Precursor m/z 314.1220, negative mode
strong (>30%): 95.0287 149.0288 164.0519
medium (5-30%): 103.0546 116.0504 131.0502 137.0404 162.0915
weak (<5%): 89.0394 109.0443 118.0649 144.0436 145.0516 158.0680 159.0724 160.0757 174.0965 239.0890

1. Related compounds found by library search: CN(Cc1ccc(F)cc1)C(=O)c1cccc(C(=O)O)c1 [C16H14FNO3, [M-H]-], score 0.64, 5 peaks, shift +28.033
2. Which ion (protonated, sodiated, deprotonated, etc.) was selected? [M-H]-
3. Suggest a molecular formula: C18H18FNO3
4. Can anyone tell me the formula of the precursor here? C18H17FNO3-
5. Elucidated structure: CN(Cc1ccccc1F)C(=O)CCc1ccc(C(=O)O)cc1
6. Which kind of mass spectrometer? Bruker timsTOF Pro 2
7. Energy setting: 40 eV
8. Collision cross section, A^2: 195.0
